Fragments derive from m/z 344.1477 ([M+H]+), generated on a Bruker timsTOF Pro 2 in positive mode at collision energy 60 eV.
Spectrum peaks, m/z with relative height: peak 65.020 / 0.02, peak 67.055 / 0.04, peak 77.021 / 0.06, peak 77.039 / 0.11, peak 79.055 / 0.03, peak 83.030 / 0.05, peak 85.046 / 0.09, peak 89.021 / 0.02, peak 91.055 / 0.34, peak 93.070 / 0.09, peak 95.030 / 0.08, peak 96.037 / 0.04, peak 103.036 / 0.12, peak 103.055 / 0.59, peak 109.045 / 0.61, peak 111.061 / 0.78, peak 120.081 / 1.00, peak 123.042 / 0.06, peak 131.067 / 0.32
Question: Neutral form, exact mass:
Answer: 343.1395
Question: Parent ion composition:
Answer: C17H21F3NO3+
Question: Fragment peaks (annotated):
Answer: 131.067 C7H9F2+; 123.042 C5H6F3+; 120.081 C8H10N+; 111.061 C7H8F+; 103.036 C5H5F2+; 93.070 C7H9+; 85.046 C5H6F+; 77.021 C3H3F2+
Question: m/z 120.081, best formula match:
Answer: C8H10N+
Question: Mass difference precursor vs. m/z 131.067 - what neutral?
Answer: C10H12FNO3
Question: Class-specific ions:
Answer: 120.081 = phenylalanine immonium
Question: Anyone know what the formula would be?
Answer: C17H20F3NO3
Question: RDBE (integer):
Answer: 7
Question: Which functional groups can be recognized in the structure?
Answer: carboxylic acid, amide, benzene ring, trifluoromethyl
Question: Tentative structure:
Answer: O=C(O)C(Cc1ccccc1)NC(=O)C1CCCCC1C(F)(F)F
